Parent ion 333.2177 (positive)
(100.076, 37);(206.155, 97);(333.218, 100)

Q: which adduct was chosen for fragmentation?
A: [M+H]+
Q: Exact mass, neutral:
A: 332.2100
Q: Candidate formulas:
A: C19H28N2O3 (+1.3 ppm), C17H30F2N2S (+1.9 ppm), C18H33ClO3 (-4.2 ppm), C13H29N6O2P (+4.4 ppm), C17H25FN6 (-6.2 ppm); 18 CHNOPSFCl formulas within 10 ppm
Q: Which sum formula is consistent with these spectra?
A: C19H28N2O3
Q: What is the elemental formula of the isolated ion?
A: C19H29N2O3+
Q: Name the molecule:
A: (2R,3S)-3-[4-(3,4-dimethylphenoxy)piperidine-1-carbonyl]-2-methylmorpholine
Q: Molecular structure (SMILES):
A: Cc1ccc(OC2CCN(C(=O)C3NCCOC3C)CC2)cc1C
Q: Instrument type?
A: Bruker timsTOF Pro 2
Q: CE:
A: 20 eV
Q: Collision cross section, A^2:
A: 258.9
